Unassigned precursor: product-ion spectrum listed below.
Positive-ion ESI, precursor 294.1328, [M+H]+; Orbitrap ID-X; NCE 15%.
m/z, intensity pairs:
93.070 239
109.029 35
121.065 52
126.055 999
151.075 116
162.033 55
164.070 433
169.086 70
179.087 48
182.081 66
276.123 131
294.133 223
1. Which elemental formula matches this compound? C15H19NO5
2. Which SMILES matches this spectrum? Cc1coc(C(=O)NC2CCOC3(C2)CC(C(=O)O)C3)c1
